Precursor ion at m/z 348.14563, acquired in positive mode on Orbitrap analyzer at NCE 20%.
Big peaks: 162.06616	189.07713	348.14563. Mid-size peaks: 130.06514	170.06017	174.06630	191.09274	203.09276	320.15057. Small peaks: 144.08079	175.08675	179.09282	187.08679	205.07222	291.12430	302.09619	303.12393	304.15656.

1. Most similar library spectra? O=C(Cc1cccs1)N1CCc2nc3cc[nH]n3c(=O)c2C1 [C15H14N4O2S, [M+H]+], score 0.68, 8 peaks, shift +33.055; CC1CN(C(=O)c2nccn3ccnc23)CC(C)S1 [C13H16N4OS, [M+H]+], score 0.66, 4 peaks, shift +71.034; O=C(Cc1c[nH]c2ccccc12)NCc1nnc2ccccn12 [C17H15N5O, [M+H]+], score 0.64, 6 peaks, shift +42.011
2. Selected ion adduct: [M+H]+
3. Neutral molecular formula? C19H17N5O2
4. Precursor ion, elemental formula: C19H18N5O2+
5. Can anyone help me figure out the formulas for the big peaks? 191.09274 C9H11N4O+, 189.07713 C9H9N4O+, 162.06616 C8H8N3O+
6. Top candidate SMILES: O=C(Cc1c[nH]c2ccccc12)N1CCc2nc3cc[nH]n3c(=O)c2C1
